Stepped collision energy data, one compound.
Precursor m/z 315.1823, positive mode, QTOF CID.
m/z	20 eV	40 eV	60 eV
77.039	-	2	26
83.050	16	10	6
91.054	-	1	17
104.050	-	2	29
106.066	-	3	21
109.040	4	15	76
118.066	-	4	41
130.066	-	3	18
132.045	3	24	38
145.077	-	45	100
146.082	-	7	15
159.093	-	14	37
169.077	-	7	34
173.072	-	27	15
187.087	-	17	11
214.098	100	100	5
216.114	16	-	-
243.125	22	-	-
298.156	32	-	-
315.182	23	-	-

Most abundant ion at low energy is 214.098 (C12H12N3O+); at high energy it is 145.077 (C9H9N2+).
Ion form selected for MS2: [M+H]+. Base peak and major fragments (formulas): 298.156 C17H20N3O2+; 243.125 C13H15N4O+; 216.114 C12H14N3O+; 214.098 C12H12N3O+; 173.072 C10H9N2O+; 159.093 C10H11N2+; 145.077 C9H9N2+; 132.045 C8H6NO+. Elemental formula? C17H22N4O2. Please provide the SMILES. Cc1cc(C(=O)Nc2cccc(CN)c2)n(C2CCOCC2)n1. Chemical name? N-[3-(aminomethyl)phenyl]-3-methyl-1-(oxan-4-yl)-1H-pyrazole-5-carboxamide.
